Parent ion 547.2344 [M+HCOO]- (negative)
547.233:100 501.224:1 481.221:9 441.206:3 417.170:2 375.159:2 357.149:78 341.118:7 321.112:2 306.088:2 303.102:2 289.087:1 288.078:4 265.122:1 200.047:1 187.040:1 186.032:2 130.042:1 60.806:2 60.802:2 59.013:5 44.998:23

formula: C28H35FO7
fragments: 481.221 C28H33O7-; 59.013 C2H3O2-; 44.998 CHO2-
class: Pregnane steroids
smiles: CC(=O)OCC(=O)C12OC3(CCCC3)OC1CC1C3CCC4=CC(=O)C=CC4(C)C3(F)C(O)CC12C
name: amcinonide
instrument: Orbitrap ID-X
collision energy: stepped or merged NCE 15/20/60
